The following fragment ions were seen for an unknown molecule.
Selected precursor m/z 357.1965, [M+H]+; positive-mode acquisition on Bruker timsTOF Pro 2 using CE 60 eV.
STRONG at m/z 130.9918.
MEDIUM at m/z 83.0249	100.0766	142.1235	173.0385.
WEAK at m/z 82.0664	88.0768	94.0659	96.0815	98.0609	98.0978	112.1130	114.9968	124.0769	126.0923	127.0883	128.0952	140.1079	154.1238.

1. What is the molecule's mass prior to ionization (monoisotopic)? 356.1882
2. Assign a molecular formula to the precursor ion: C16H29N4O3S+
3. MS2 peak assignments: 142.1235 C8H16NO+; 140.1079 C8H14NO+; 130.9918 C3H3N2O2S+; 126.0923 C7H12NO+; 100.0766 C5H10NO+
4. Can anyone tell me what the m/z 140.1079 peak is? C8H14NO+
5. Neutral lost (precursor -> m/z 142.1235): C8H13N3O2S
6. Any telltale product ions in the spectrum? 100.0766 = methylene-morpholinium
7. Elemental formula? C16H28N4O3S
8. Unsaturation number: 5
9. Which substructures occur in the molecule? tertiary amine, sulfonamide, morpholine, pyrrolidine, pyrazole
10. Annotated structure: CCC1CN(S(=O)(=O)c2cnn(C(C)C)c2)CC1N1CCOCC1
